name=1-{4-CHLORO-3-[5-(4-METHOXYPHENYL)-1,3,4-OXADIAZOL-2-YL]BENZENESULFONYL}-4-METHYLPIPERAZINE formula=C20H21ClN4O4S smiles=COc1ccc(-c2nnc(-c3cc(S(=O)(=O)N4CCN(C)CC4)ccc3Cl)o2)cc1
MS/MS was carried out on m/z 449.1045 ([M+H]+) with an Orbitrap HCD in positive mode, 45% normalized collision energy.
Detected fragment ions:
Major:
58.0648 [C3H8N+]	100.0991 [C5H12N2+]
Moderate:
99.0913 [C5H11N2+]
Minor:
70.0648 [C4H8N+]
